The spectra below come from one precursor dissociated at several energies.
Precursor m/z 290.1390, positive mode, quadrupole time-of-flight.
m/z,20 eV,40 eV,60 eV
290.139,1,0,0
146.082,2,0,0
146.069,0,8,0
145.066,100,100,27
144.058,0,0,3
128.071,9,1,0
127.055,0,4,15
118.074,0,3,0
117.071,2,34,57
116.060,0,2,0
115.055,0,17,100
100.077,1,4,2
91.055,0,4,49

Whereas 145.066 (C10H9O+) is the most intense fragment under gentle conditions, 115.055 (C9H7+) prevails under harsh ones.
Question: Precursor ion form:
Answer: [M+H]+
Question: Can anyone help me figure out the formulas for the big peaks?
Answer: 145.066 C10H9O+, 127.055 C10H7+, 117.071 C9H9+, 115.055 C9H7+, 91.055 C7H7+
Question: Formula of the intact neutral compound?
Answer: C16H19NO4
Question: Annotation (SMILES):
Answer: c12ccccc1cc(C(C)N(C)C(=O)CCCC(=O)O)o2
